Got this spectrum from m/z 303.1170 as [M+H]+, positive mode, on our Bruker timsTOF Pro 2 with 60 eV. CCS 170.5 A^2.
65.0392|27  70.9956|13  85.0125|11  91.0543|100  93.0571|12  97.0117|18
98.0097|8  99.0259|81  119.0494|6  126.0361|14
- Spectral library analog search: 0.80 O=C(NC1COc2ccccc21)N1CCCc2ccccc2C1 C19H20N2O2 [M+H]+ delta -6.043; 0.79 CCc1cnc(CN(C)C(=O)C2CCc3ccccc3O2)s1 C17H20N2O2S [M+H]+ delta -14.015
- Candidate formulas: C11H21F3N2S2 (-0.3 ppm), C16H18N2O2S (+2.7 ppm), C9H18F3N4O2P (-7.4 ppm); 48 CHNOPSFCl formulas within 10 ppm
- Neutral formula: C16H18N2O2S
- Top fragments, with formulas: 126.0361 C6H8NS+, 119.0494 C8H7O+, 97.0117 C5H5S+, 91.0543 C7H7+, 65.0392 C5H5+
- Compound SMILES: C(C)c1cnc(CN(C)C(=O)C2Cc3ccccc3O2)s1
